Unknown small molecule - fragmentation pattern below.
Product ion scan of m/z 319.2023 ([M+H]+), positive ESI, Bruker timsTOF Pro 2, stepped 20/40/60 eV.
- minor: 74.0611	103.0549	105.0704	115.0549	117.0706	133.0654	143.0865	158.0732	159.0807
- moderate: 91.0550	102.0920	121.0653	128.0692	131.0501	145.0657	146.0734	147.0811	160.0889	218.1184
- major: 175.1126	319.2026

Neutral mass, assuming [M+H]+: 319.2023 - 1.0073 = 318.1950 Da.
Note: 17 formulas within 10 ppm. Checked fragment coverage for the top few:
C18H26N2O3 +2.1 ppm, 93%
C13H27ClN6O +4.8 ppm, 32%
C12H27N6O2P +5.4 ppm, 41%
C11H23FN8O2 +7.0 ppm, 82%
C13H24F2N6O -9.2 ppm, 39%
We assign C18H26N2O3, which fits the MS/MS peaks best (+2.1 ppm; RDBE = 7).
Peak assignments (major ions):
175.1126 C12H15O+, loss of C6H12N2O2
160.0889 C11H12O+, loss of C7H15N2O2
146.0734 C10H10O+, loss of C8H17N2O2
145.0657 C10H9O+, loss of C8H18N2O2
102.0920 C5H12NO+, loss of C13H15NO2
Thus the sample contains 1-[(6-methoxy-1,2,3,4-tetrahydronaphthalen-1-yl)methyl]-3-methyl-3-(oxolan-3-yl)urea (C18H26N2O3), drawn as COc1ccc2c(c1)CCCC2CNC(=O)N(C)C1CCOC1.
